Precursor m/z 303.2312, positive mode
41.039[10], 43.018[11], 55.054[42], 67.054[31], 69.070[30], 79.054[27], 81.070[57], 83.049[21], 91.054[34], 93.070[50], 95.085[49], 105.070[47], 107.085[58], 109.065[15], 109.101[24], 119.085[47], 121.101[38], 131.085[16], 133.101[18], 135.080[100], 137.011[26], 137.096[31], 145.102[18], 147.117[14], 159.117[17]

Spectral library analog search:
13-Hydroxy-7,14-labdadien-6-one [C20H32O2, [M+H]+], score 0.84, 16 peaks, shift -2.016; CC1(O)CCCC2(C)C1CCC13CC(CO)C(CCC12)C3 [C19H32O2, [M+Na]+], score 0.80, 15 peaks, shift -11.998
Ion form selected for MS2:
[M+H-H2O]+
Formulas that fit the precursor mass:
C14H33N4O2P (+1.2 ppm), C20H32O3 (-2.1 ppm), C13H32N6OS (-4.2 ppm); 6 CHNOPSFCl formulas within 5 ppm
Best-fit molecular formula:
C20H32O3
Class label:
Diterpenoids
Suggested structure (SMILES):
CC1=CC(=O)CC2C1(C)CCC(C)C2(C)CCC(C)CC(=O)O
Which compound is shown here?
DITERPENE DERIV 329
Most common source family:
Asteraceae
MS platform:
Orbitrap ID-X
Collision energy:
60% (normalized)
